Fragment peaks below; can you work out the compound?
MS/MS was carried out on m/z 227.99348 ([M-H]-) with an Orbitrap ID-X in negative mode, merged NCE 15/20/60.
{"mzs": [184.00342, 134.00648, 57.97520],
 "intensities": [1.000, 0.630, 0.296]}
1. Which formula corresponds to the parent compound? C9H5F2NO2S
2. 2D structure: O=C(O)C(F)(F)c1nc2ccccc2s1
3. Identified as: 2-(1,3-benzothiazol-2-yl)-2,2-difluoroacetic acid
